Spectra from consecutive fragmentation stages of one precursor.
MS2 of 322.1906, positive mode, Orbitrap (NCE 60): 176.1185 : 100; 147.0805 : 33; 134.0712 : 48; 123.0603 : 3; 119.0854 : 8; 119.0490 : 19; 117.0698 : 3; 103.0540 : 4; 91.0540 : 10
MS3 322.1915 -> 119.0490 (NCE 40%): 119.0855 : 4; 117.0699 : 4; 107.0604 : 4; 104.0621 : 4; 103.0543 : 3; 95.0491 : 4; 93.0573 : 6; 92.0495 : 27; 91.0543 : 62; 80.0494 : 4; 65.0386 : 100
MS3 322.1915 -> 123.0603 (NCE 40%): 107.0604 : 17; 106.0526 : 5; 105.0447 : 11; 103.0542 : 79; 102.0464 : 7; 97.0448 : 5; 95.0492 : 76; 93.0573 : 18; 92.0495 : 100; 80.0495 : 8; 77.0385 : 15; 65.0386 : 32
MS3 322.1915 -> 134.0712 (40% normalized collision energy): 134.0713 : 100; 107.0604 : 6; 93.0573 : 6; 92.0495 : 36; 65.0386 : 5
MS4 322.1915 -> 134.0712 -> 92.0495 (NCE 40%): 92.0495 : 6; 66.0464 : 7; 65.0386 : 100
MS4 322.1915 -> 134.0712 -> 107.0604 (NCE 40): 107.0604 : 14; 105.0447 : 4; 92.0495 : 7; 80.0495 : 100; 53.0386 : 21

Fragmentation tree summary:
C20H24N3O+ -(C12H17N3)-> C8H7O+
C20H24N3O+ -(C13H16O)-> C7H8N3+ -(CH2N2)-> C6H6N+
C20H24N3O+ -(C13H16O)-> C7H8N3+ -(CHN)-> C6H7N2+
1. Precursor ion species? [M+H]+
2. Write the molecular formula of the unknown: C20H23N3O
3. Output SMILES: C=CCc1cccc(CNc2nc3ccccc3n2CCC)c1O
